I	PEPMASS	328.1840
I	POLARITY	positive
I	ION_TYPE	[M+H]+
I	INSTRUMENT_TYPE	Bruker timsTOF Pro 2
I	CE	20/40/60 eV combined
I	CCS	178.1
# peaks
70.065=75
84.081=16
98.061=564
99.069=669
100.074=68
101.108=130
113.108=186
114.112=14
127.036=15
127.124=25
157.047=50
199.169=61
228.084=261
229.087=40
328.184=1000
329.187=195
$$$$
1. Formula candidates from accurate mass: C16H23F2N3O2 (+2.7 ppm), C9H26N7O4P (-5.1 ppm), C11H24ClF2N7 (+5.3 ppm); 29 CHNOPSFCl formulas within 10 ppm
2. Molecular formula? C16H23F2N3O2
3. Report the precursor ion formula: C16H24F2N3O2+
4. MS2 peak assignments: 228.084 C11H12F2NO2+; 157.047 C8H7F2O+; 113.108 C6H13N2+; 101.108 C5H13N2+; 99.069 C5H9NO+; 98.061 C5H8NO+; 70.065 C4H8N+
5. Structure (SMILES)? CC(Oc1ccc(F)c(F)c1)C(=O)NCCN1CCN(C)CC1
6. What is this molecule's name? 2-(3,4-difluorophenoxy)-N-[2-(4-methylpiperazin-1-yl)ethyl]propanamide
